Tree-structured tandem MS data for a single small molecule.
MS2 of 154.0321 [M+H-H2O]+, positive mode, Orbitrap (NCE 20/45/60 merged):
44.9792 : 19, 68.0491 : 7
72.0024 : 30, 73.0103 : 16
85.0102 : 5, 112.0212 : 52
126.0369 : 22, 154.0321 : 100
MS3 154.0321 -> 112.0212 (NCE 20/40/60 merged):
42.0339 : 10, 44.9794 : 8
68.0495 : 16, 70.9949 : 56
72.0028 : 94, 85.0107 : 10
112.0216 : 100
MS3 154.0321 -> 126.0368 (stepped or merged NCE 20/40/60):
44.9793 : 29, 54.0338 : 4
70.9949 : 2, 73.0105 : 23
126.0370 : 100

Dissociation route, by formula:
C7H8NOS+ -(C2H2O)-> C5H6NS+
C7H8NOS+ -(CO)-> C6H8NS+
Q: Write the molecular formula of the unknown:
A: C7H9NO2S
Q: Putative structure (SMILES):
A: Cc1csc(CCC(=O)O)n1
Q: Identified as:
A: 3-(4-methyl-1,3-thiazol-2-yl)propanoic acid
